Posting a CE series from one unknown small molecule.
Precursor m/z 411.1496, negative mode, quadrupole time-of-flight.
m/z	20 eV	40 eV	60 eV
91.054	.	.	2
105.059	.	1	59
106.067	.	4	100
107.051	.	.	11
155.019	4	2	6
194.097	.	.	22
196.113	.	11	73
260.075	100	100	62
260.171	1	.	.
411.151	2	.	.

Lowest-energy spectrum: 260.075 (C14H14NO2S-) on top. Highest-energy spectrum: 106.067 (C7H8N-) on top.
ADDUCT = [M-H]-
FORMULA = C21H24N4O3S
SMILES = Cc1ccc(N(CCC(=O)Nc2cnn(C)c2)S(=O)(=O)c2ccc(C)cc2)cc1
